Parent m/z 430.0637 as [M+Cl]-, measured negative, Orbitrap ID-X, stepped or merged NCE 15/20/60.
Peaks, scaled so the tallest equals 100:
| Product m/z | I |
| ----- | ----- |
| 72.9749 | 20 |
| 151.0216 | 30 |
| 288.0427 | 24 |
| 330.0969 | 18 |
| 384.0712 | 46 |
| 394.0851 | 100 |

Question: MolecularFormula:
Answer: C20H17N3O4S
Question: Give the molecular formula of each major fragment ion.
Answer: 394.0851 C20H16N3O4S-; 151.0216 C8H7OS-; 72.9749 C2HOS-
Question: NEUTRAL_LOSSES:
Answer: ClH (hydrogen chloride) to 394.0851
Question: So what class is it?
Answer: Organoheterocyclic compounds > Diazanaphthalenes > Benzodiazines
Question: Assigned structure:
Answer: c12ccccc1c(=O)n(C)c(COc1ccc(CC3SC(=O)NC3=O)cc1)n2
Question: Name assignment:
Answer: Balaglitazone
